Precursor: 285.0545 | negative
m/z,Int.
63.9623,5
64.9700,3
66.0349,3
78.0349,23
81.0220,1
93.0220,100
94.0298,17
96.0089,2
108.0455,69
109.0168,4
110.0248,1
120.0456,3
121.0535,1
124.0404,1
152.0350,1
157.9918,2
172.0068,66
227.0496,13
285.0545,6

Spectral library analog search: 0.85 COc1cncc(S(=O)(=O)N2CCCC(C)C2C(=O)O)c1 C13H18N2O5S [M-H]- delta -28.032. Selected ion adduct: [M-H]-. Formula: C11H14N2O5S. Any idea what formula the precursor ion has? C11H13N2O5S-. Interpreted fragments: 227.0496 C9H11N2O3S-, 172.0068 C6H6NO3S-, 108.0455 C6H6NO-, 94.0298 C5H4NO-, 93.0220 C5H3NO-, 78.0349 C5H4N-, 66.0349 C4H4N-, 63.9623 O2S-. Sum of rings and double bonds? 6. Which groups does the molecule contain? carboxylic acid, methoxy, sulfonamide, pyridine. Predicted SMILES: C=CCN(CC(=O)O)S(=O)(=O)c1cncc(OC)c1. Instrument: Orbitrap ID-X, MSn scans merged into one pseudo-MS2. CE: stepped or merged NCE 20/30/40/60.
